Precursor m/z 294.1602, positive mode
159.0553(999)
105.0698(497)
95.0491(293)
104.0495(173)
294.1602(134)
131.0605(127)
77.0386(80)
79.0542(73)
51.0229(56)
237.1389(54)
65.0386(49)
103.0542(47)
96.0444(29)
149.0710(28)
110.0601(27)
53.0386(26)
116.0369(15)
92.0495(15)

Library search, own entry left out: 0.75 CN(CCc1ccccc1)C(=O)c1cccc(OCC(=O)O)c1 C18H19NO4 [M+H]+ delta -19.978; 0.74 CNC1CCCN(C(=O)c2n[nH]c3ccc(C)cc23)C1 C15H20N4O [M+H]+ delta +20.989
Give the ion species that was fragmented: [M+H]+
Exact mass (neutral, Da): 293.1528
Formula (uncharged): C18H19N3O
Note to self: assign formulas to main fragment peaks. 159.0553 C9H7N2O+; 131.0605 C8H7N2+; 105.0698 C8H9+
What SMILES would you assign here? Cc1cccc(CN(C)C(=O)c2cnn3ccc(C)cc23)c1
Which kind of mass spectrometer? Orbitrap ID-X, MSn scans merged into one pseudo-MS2
CE: merged NCE 20/30/40/60
